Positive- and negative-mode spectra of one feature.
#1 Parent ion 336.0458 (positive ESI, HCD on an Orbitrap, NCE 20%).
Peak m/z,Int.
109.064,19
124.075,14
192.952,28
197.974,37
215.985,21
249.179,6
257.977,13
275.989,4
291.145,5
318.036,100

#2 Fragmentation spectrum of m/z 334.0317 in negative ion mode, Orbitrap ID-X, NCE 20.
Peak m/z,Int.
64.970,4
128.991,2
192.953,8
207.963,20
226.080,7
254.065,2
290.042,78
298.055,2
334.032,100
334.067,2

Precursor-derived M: 335.0385 from 336.0458 as [M+H]+; 335.0390 from 334.0317 as [M-H]-.
FORMULA: C13H15ClFNO4S
FRAGMENTS: from the [M-H]- precursor, 290.042 C12H14ClFNO2S-, 64.970 HO2S-
SMILES: O=C(O)CCC1CCCN1S(=O)(=O)c1cc(F)ccc1Cl
